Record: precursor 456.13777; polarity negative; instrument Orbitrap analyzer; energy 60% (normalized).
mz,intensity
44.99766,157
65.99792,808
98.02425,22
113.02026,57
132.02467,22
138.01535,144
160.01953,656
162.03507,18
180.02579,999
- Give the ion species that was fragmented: [M+HCOO]-
- Which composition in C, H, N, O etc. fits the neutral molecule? C22H19F2N3O3
- Fragment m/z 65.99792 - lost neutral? C20H20F2N2O4
- Annotated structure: Cc1ccc(N2CC(C(=O)NCc3cc(-c4ccc(F)cc4F)on3)CC2=O)cc1
